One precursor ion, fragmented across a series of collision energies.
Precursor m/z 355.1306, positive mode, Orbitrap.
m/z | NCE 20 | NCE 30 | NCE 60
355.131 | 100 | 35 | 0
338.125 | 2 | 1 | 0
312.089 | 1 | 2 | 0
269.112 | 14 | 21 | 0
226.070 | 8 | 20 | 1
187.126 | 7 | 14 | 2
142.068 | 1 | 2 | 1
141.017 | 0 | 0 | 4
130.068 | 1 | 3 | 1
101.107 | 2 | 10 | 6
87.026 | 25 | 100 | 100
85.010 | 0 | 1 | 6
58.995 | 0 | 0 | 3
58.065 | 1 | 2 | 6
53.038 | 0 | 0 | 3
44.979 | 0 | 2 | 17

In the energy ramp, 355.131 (C17H24FN2OS2+) starts as the base peak and 87.026 (C4H7S+) ends as it.
adduct: [M+H]+
fragments: 269.112 C13H18FN2OS+, 226.070 C11H13FNOS+, 187.126 C9H19N2S+, 87.026 C4H7S+, 44.979 CHS+
formula: C17H23FN2OS2
smiles: O=C(CSc1ccc(F)cc1)N1CCCN(C2CCSC2)CC1
